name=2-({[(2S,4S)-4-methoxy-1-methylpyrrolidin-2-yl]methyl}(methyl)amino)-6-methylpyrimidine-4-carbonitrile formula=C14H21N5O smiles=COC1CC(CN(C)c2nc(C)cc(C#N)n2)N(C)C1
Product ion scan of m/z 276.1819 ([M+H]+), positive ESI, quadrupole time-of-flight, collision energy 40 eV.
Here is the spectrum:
MZ = 128.107; i = 1000 | MZ = 96.081; i = 858 | MZ = 94.065; i = 264 | MZ = 81.057; i = 203 | MZ = 161.083; i = 131 | MZ = 82.065; i = 101 | MZ = 80.050; i = 96 | MZ = 85.065; i = 96 | MZ = 100.076; i = 95 | MZ = 187.099; i = 93 | MZ = 79.055; i = 84 | MZ = 179.118; i = 73 | MZ = 68.050; i = 67 | MZ = 84.081; i = 67 | MZ = 213.113; i = 60 | MZ = 86.060; i = 53 | MZ = 113.084; i = 48 | MZ = 81.045; i = 40 | MZ = 77.038; i = 27 | MZ = 98.060; i = 25
CCS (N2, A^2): 159.3
